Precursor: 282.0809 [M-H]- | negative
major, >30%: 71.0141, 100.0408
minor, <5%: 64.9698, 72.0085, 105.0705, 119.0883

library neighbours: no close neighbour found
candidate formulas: C13H17NO4S (+1.2 ppm), C16H14ClN3 (+1.9 ppm), C6H12ClF2N9 (+3.4 ppm), C14H13N5S (-3.5 ppm), C17H9N5 (+8.4 ppm); 28 CHNOPSFCl formulas within 10 ppm
formula: C13H17NO4S
name: 1-[(2,6-dimethylphenyl)methanesulfonyl]azetidine-2-carboxylic acid
smiles: Cc1cccc(C)c1CS(=O)(=O)N1CCC1C(=O)O
instrument: Bruker timsTOF Pro 2
collision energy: 40 eV
ccs: 163.8
